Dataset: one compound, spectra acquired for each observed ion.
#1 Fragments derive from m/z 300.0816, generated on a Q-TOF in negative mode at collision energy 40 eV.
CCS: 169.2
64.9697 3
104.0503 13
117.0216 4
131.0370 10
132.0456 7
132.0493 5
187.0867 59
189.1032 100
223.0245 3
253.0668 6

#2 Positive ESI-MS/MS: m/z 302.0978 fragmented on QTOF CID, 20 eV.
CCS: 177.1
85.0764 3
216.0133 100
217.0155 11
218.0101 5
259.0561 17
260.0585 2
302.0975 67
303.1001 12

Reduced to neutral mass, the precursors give 301.0889 from 300.0816 as [M-H]-; 301.0905 from 302.0978 as [M+H]+.
{"formula": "C12H16FN3O3S", "fragments": "from the [M-H]- precursor, 253.0668 C11H13N2O3S-, 189.1032 C11H13N2O-, 187.0867 C11H11N2O-, 132.0456 C8H6NO-, 131.0370 C8H5NO-", "smiles": "CNS(=O)(=O)c1cc(C(=O)N2CCNCC2)ccc1F"}
